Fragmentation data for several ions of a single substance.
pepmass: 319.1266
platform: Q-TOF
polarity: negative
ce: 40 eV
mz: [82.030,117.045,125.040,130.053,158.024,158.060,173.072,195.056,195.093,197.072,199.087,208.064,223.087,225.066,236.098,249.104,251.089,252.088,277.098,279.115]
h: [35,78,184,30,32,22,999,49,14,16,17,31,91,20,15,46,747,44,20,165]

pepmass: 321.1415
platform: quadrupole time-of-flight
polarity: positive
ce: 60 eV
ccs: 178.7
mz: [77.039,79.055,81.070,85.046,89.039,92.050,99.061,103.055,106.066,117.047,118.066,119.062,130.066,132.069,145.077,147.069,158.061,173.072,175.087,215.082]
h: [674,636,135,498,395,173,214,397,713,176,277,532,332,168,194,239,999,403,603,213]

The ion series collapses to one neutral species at 320.1339 from 319.1266 as [M-H]-; 320.1342 from 321.1415 as [M+H]+.
{"formula": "C17H18F2N2O2", "fragments": "from the [M+H]+ precursor, 158.061 C10H8NO+; 130.066 C6H9FNO+; 118.066 C8H8N+; 106.066 C7H8N+; 85.046 C5H6F+", "name": "2-(2,2-difluorocyclopentyl)-N-[3-(4-methyl-1,3-oxazol-2-yl)phenyl]acetamide", "smiles": "Cc1coc(-c2cccc(NC(=O)CC3CCCC3(F)F)c2)n1"}
